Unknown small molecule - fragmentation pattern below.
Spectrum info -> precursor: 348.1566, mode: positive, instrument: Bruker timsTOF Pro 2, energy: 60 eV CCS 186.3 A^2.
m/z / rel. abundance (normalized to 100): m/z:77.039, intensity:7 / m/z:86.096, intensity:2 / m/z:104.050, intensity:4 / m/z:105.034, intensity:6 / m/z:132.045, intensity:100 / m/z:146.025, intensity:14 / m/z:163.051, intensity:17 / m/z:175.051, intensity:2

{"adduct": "[M+H]+", "neutral_mass": "347.1481", "fragments": "163.051 C8H7N2O2+, 146.025 C8H4NO2+, 132.045 C8H6NO+, 104.050 C7H6N+, 77.039 C6H5+", "formula": "C17H21N3O5", "rdbe": "9", "name": "2-[3-(2,4-dioxo-1,2,3,4-tetrahydroquinazolin-1-yl)propanamido]hexanoic acid", "smiles": "CCCCC(NC(=O)CCn1c(=O)[nH]c(=O)c2ccccc21)C(=O)O"}
